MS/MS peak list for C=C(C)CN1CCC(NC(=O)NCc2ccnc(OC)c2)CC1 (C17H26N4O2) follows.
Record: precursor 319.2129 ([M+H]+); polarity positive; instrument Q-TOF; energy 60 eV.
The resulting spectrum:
| m/z | rel. int. | ion |
|---|---|---|
| 79.055 | 118 | C6H7+ |
| 80.049 | 153 | C5H6N+ |
| 82.065 | 999 | C5H8N+ |
| 84.080 | 471 | C5H10N+ |
| 94.065 | 272 | C6H8N+ |
| 109.076 | 698 | C6H9N2+ |
| 122.097 | 122 | C8H12N+ |
| 123.069 | 144 |  |
| 133.040 | 284 | C7H5N2O+ |
| 136.113 | 132 | C9H14N+ |
| 138.127 | 467 | C9H16N+ |
| 165.067 | 452 | C8H9N2O2+ |
